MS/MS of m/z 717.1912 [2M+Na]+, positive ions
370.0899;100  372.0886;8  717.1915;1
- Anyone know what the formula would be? C15H19F2NO4S
- Instrument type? Bruker timsTOF Pro 2
- Energy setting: stepped 20/40/60 eV
- Collision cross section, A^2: 250.2
